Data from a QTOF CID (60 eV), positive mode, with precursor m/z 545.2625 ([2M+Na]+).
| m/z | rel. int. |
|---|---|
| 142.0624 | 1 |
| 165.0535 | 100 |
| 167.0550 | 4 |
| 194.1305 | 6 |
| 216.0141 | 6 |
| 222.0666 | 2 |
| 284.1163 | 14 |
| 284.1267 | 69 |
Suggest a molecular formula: C15H19NO3
Structural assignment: CC(C)(CC(=O)O)CC(=O)N1CCc2ccccc21
